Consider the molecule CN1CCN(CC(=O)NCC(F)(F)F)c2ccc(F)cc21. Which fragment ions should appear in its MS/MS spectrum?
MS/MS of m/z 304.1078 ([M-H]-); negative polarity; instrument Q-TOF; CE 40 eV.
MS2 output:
103.996 → 100
68.997 → 51
149.052 → 26
110.041 → 11
135.035 → 10
148.044 → 8
216.092 → 8
205.077 → 7
76.002 → 7
216.095 → 7
99.012 → 7
124.002 → 5
